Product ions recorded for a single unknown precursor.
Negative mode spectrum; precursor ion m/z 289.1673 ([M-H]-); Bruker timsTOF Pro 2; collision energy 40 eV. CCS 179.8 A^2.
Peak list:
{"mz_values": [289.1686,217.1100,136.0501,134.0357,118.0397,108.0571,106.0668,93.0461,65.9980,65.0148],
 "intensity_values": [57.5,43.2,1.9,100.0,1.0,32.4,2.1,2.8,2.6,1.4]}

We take [M-H]-, so the intact neutral weighs 289.1673 + 1.0073 = 290.1746 Da.
Mass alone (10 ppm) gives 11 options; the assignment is C15H22N4O2, error +1.0 ppm, RDBE 7.
Assign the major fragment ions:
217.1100 C11H13N4O-, loss of C4H8O
134.0357 C6H4N3O-, loss of C9H17NO
108.0571 C5H6N3-, loss of C10H15NO2
Assigned: 2-ethoxy-N-(3-methylpyridazin-4-yl)-6-azaspiro[3.4]octane-6-carboxamide / C15H22N4O2 / CCOC1CC2(CCN(C(=O)Nc3ccnnc3C)C2)C1
